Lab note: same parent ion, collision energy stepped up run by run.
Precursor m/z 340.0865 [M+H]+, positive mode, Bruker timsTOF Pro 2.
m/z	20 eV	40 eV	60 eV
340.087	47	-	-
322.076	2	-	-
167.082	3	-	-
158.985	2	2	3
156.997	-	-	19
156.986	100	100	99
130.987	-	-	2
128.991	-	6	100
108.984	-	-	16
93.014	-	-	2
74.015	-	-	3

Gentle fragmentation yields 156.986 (C7H3ClFO+) as the main ion, while stronger fragmentation makes 128.991 (C6H3ClF+) the main ion.
Question: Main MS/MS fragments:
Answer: 156.986 C7H3ClFO+, 128.991 C6H3ClF+, 108.984 C6H2Cl+
Question: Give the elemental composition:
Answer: C15H15ClFN3O3
Question: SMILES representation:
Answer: O=C(NCc1nnc(C2CCCOC2)o1)c1ccc(F)cc1Cl
